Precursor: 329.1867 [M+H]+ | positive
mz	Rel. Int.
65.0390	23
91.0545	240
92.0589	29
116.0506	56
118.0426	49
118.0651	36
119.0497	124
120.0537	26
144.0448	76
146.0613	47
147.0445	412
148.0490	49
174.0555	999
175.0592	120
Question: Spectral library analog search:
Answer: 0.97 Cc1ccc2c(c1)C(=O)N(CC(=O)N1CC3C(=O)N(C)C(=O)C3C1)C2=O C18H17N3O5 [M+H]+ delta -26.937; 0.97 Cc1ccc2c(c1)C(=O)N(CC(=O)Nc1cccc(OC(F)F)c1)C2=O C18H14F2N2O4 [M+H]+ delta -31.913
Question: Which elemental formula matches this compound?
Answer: C19H24N2O3
Question: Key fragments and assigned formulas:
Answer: 174.0555 C10H8NO2+, 147.0445 C9H7O2+, 91.0545 C7H7+
Question: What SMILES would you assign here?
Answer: N(C)(CC1CCCC1)C(=O)CCN1C(=O)c2ccc(C)cc2C1=O
Question: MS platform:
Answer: Bruker timsTOF Pro 2
Question: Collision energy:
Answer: 60 eV
Question: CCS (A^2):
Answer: 183.9
